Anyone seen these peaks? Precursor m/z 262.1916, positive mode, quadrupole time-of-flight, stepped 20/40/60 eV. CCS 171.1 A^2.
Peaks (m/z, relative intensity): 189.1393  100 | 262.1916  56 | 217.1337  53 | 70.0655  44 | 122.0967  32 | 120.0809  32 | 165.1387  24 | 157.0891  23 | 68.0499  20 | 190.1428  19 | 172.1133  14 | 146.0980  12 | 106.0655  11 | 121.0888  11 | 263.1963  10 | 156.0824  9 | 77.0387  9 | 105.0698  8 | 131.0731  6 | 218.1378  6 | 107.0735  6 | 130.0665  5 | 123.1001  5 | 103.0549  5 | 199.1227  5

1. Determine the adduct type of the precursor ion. [M+H]+
2. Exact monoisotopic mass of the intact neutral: 261.1841
3. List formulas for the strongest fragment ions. 217.1337 C13H17N2O+, 189.1393 C12H17N2+, 122.0967 C8H12N+, 120.0809 C8H10N+, 70.0655 C4H8N+
4. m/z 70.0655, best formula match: C4H8N+
5. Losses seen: C2H7N (dimethylamine or ethylamine) to 217.1337
6. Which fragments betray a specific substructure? 70.0655 = pyrrolinium (proline/pyrrolidine immonium)
7. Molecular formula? C15H23N3O
8. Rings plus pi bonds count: 6
9. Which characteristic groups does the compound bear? amide, secondary amine, tertiary amine, benzene ring, pyrrolidine
10. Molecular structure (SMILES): Cc1cc(CN(C)C)cc(NC(=O)C2CCCN2)c1
11. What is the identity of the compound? N-{3-[(dimethylamino)methyl]-5-methylphenyl}pyrrolidine-2-carboxamide
